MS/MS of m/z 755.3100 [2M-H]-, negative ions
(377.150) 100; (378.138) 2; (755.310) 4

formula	C22H22N2O4
fragments	377.150 C22H21N2O4-
instrument	Bruker timsTOF Pro 2
collision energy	20 eV
ccs	262.5
